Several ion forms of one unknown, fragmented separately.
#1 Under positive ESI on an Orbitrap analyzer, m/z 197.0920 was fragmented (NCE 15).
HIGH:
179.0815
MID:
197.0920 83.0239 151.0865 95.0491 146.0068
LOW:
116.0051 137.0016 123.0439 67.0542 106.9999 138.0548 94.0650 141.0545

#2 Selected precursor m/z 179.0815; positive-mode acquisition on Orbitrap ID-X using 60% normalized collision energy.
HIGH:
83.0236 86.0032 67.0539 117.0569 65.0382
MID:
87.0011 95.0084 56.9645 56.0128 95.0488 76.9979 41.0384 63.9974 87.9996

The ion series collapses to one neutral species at 196.0847 from 197.0920 as [M+H]+; 196.0848 from 179.0815 as [M+H-H2O]+.
Q: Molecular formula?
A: C9H12N2O3
Q: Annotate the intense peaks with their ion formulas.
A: from the [M+H]+ precursor, 179.0815 C9H11N2O2+; 151.0865 C8H11N2O+; 95.0491 C6H7O+; 83.0239 C3H3N2O+
Q: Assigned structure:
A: Cc1noc(C2C(C(=O)O)C2(C)C)n1
